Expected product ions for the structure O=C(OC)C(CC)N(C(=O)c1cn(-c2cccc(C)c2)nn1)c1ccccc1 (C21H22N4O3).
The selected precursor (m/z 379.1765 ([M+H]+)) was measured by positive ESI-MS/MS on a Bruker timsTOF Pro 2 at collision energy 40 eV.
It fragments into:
high (>30%)	91.055 [C7H7+], 118.066 [C8H8N+], 130.066 [C9H8N+], 146.097 [C10H12N+]
mid (5-30%)	144.045 [C9H6NO+], 146.061 [C9H8NO+], 158.061 [C10H8NO+], 174.092 [C11H12NO+], 207.105, 222.116, 233.108, 235.124, 250.111, 262.111, 263.155, 291.150
Ion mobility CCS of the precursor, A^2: 192.8
